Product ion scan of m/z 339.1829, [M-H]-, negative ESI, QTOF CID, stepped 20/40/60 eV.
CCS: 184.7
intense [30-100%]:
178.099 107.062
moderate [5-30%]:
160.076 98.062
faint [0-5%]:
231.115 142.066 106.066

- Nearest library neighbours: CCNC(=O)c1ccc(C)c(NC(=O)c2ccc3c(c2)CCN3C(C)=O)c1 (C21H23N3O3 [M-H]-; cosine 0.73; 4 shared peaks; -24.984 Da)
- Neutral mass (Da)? 340.1899
- Which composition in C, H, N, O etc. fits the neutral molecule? C19H24N4O2
- Peak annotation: 178.099 C9H12N3O-, 160.076 C10H10NO-, 107.062 C6H7N2-, 98.062 C5H8NO-
- Best-matching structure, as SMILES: Cc1ccc(NC(=O)CN(C)CCC(=O)Nc2ccccc2C)nc1
